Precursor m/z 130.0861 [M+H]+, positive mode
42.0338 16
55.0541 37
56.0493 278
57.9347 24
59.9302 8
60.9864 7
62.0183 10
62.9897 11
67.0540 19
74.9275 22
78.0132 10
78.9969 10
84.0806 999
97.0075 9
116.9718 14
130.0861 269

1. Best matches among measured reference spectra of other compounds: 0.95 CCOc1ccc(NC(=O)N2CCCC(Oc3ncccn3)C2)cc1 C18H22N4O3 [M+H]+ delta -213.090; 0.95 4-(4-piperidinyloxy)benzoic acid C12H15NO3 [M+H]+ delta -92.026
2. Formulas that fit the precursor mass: C6H11NO2 (-1.2 ppm)
3. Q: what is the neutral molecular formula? C6H11NO2
4. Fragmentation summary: 84.0806 C5H10N+; 56.0493 C3H6N+; 55.0541 C4H7+
5. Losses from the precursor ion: CH2O2 (formic acid (or H2O + CO)) to 84.0806, C2H5NO2 (glycine) to 55.0541
6. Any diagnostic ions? 84.0806 = tetrahydropyridinium (piperidine type)
7. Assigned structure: O=C(O)C1CCCCN1
8. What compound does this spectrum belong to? L-pipecolate
9. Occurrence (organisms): Phaseolus vulgaris, Lunaria annua, Homo sapiens and 2 more
10. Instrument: Orbitrap ID-X, MSn scans merged into one pseudo-MS2
11. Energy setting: stepped or merged NCE 20/30/40/60
